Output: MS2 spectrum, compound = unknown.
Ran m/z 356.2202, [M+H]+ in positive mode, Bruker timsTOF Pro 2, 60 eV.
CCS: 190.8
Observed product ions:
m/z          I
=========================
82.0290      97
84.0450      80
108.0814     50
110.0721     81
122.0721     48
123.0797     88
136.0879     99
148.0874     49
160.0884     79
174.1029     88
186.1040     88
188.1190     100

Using [M+H]+, the arithmetic 356.2202 - 1.0073 gives 355.2129 Da for M.
Elemental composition C18H25N7O (+2.4 ppm, RDBE 10), picked from 32 formulas within 10 ppm.
How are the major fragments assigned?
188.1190 C11H14N3+, loss of C7H12N4O
186.1040 C11H12N3+, loss of C7H14N4O
174.1029 C10H12N3+, loss of C8H14N4O
160.0884 C9H10N3+, loss of C9H16N4O
148.0874 C8H10N3+, loss of C10H16N4O
136.0879 C7H10N3+, loss of C11H16N4O
123.0797 C8H11O+, loss of C10H15N7
110.0721 C5H8N3+, loss of C13H18N4O
108.0814 C7H10N+, loss of C11H16N6O
Bond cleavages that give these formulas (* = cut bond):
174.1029 *C(c1nc(C2CC2)n[nH]1)C(*)C1CC1
136.0879 *CC(*)c1nc(C2CC2)n[nH]1
110.0721 *c1c(C)nnn1CC
108.0814 *C1CN(*)CC1C1CC1
Formula C18H25N7O - structure C1C(c2nc(C3CC3)n[nH]2)C(C2CC2)CN1C(=O)c1c(C)nnn1CC.
